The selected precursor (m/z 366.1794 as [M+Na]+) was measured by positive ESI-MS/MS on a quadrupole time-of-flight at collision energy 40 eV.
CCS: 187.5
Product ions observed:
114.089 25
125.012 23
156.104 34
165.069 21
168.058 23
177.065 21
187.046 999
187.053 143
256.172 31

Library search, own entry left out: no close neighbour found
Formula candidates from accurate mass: C19H25N3O3 (+1.7 ppm), C16H29ClF3NO (+3.5 ppm), C17H22FN7 (-5.5 ppm), C16H29N3O3S (-8.1 ppm); 38 CHNOPSFCl formulas within 10 ppm
Based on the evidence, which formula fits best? C19H25N3O3
Fragmentation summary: 187.046 C8H8N2NaO2+
Structural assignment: Cc1ccn(C)c(=O)c1NC(=O)N(C)Cc1cccc(OC(C)C)c1
